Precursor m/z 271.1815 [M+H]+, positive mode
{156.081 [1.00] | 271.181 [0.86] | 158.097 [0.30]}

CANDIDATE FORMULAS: C17H22N2O (+3.7 ppm), C14H26N2OS (-8.7 ppm), C10H19FN8 (+9.4 ppm); 11 CHNOPSFCl formulas within 10 ppm
FORMULA: C17H22N2O
FRAGMENTS: 158.097 C11H12N+; 156.081 C11H10N+
SMILES: Cc1ccc2cc(CNC(C)C3CCOC3)ccc2n1
INSTRUMENT: Bruker timsTOF Pro 2
COLLISION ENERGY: 20 eV
CCS: 169.5
